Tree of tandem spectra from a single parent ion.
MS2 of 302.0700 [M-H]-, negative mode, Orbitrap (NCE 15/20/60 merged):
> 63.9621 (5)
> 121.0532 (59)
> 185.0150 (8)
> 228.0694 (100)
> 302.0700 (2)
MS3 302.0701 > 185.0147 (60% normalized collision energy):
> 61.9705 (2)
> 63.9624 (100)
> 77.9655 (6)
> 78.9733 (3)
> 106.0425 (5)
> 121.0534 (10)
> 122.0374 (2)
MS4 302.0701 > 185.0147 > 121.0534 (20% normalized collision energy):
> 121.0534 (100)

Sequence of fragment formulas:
C12H16NO6S- -(C5H9O3)-> C7H7NO3S-
{"formula": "C12H17NO6S", "smiles": "Cc1cc(S(=O)(=O)NOCC(=O)O)ccc1OC(C)C"}
